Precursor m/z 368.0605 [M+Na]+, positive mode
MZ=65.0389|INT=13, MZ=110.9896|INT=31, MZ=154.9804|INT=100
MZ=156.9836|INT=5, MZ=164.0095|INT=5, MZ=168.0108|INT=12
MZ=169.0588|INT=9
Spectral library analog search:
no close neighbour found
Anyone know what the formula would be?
C14H19NO5S2
Can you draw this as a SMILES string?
CN(C(=O)c1ccc(C(=O)O)s1)C1CCCCC1S(C)(=O)=O
Which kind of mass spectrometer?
Bruker timsTOF Pro 2
Energy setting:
60 eV
Collision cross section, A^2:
184.7
